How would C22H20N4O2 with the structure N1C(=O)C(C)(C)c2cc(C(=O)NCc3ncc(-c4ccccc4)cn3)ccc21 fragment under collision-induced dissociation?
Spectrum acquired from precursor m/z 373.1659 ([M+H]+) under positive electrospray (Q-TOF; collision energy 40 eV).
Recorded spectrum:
160.076   13%, 173.047   3%, 188.071   100%
Ion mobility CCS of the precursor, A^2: 203.2
